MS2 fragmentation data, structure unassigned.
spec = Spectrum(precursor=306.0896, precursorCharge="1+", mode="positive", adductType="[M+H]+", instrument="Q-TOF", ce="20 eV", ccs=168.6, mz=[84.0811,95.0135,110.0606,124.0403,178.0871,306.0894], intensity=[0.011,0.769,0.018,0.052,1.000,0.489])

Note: [M+H]+ assumed; M = 306.0896 - 1.0073 = 305.0823 Da.
55 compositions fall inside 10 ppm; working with C16H16ClNO3 (+1.5 ppm; RDBE 9).
Identify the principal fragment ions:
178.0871 C10H12NO2+, loss of C6H5ClO
124.0403 C6H6NO2+, loss of C10H11ClO
95.0135 C5H3O2+, loss of C11H14ClNO
Give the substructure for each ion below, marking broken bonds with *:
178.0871 *C1CCN(C(=O)c2ccoc2)CC1
95.0135 *C(=O)c1ccoc1
We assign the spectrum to 4-(2-chlorophenoxy)-1-(furan-3-carbonyl)piperidine, formula C16H16ClNO3, SMILES O=C(c1ccoc1)N1CCC(Oc2ccccc2Cl)CC1.
